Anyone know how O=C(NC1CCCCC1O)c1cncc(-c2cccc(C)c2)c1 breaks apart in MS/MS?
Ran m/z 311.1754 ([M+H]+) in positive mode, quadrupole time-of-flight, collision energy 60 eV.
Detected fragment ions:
above 30% of base peak at m/z 128.063 154.066 [C11H8N+] 168.081 [C12H10N+] 169.089 [C12H11N+] 170.097 [C12H12N+] 213.103 [C13H13N2O+].
5-30% at m/z 78.034 [C5H4N+] 91.055 [C7H7+] 115.055 118.066 127.055 141.070 142.066 143.086 153.058 [C11H7N+] 155.073 [C11H9N+] 167.074 [C12H9N+] 195.093 [C13H11N2+] 198.091 [C13H12NO+] 221.109 [C15H13N2+].
